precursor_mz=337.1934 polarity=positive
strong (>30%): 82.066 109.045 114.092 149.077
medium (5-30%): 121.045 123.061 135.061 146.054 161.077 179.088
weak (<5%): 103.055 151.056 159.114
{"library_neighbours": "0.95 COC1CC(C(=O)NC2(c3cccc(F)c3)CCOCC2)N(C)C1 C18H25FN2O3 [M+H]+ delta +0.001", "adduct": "[M+H]+", "candidate_formulas": "C18H25FN2O3 (+3.6 ppm), C12H26FN6O2P (+6.6 ppm), C13H25F5N2O2 (+7.4 ppm), C15H27ClF2N4 (-9.2 ppm); 33 CHNOPSFCl formulas within 10 ppm", "formula": "C18H25FN2O3", "precursor_ion": "C18H26FN2O3+", "fragments": "149.077 C10H10F+; 114.092 C6H12NO+; 82.066 C5H8N+", "groups": "amide, methoxy, tertiary amine, benzene ring, pyrrolidine, aryl fluoride", "smiles": "COC1CC(C(=O)NC2(c3ccc(F)cc3)CCOCC2)N(C)C1", "instrument": "Bruker timsTOF Pro 2", "collision_energy": "40 eV", "ccs": "178.9"}
